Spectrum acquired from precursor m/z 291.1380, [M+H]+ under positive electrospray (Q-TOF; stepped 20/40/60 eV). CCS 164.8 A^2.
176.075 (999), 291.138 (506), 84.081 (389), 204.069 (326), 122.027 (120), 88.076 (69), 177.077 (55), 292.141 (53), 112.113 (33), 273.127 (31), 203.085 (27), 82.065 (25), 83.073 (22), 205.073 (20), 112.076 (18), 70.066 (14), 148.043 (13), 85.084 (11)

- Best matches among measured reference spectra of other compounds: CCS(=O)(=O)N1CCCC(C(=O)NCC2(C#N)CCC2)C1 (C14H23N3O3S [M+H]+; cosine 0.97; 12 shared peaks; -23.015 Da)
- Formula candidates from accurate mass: C12H22N2O4S (+2.4 ppm), C17H19FO3 (-3.8 ppm), C14H20F2O4 (-7.7 ppm); 27 CHNOPSFCl formulas within 10 ppm
- What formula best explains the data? C12H22N2O4S
- Label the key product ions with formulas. 204.069 C8H14NO3S+, 176.075 C7H14NO2S+, 84.081 C5H10N+
- Marker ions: 84.081 = tetrahydropyridinium (piperidine type)
- What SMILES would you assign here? CCS(=O)(=O)N1CCCC(C(=O)NC2CC(O)C2)C1
